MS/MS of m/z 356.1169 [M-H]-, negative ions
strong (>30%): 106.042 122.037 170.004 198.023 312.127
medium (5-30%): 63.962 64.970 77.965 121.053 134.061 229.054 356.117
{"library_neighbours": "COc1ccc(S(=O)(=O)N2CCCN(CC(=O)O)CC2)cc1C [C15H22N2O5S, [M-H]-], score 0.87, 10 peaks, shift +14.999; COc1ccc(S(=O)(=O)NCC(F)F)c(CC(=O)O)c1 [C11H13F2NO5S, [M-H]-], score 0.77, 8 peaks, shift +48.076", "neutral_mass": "357.1246", "formula": "C16H23NO6S", "precursor_ion": "C16H22NO6S-", "smiles": "COCCOc1ccc(S(=O)(=O)N2CCCC(C(=O)O)C2)cc1C", "instrument": "Orbitrap ID-X, MSn scans merged into one pseudo-MS2", "collision_energy": "NCE 20/30/40/60 merged"}
